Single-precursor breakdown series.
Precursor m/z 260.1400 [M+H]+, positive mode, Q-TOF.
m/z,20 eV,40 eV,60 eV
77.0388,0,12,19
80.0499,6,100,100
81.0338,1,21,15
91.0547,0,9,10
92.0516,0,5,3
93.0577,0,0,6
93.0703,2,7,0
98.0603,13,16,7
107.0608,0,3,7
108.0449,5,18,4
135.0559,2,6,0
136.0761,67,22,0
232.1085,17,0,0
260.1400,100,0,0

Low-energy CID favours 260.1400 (C14H18N3O2+), whereas high-energy CID favours 80.0499 (C5H6N+).
Question: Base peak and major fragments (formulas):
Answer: 232.1085 C12H14N3O2+; 136.0761 C8H10NO+; 108.0449 C6H6NO+; 80.0499 C5H6N+; 77.0388 C6H5+
Question: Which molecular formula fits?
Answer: C14H17N3O2
Question: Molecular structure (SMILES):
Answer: CCOc1cccc(Cn2cnc(CC)cc2=O)n1
Question: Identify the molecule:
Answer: 3-[(6-ethoxypyridin-2-yl)methyl]-6-ethyl-3,4-dihydropyrimidin-4-one
